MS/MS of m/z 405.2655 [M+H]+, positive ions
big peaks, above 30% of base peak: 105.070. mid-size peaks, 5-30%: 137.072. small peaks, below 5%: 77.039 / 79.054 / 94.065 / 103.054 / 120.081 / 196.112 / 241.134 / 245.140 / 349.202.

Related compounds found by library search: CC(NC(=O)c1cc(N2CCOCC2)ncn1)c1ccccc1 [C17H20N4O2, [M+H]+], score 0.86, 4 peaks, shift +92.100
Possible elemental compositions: C12H31F3N10O2 (-0.3 ppm), C17H34ClFN8 (+0.8 ppm), C25H32N4O (+1.5 ppm), C17H36F4N4S (-3.6 ppm), C12H34F2N10OS (-5.8 ppm); 40 CHNOPSFCl formulas within 10 ppm
Composition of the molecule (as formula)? C25H32N4O
Structure, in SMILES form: Cc1ccccc1CN(Cc1cccnc1)C(=O)c1cc(C(C)C)n(C(C)(C)C)n1
Instrument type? Bruker timsTOF Pro 2
Energy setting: 40 eV
Collision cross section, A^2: 207.2
